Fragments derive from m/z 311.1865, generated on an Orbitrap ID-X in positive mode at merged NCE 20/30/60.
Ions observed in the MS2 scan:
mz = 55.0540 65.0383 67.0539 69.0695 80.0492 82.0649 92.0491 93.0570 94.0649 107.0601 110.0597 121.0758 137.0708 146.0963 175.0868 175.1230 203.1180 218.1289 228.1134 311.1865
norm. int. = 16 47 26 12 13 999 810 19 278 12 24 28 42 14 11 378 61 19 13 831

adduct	[M+H]+
fragments	175.1230 C11H15N2+, 92.0491 C6H6N+, 82.0649 C5H8N+
formula	C18H22N4O
smiles	c1cncc(CN2CCC(n3nc(C4CC4)ccc3=O)CC2)c1
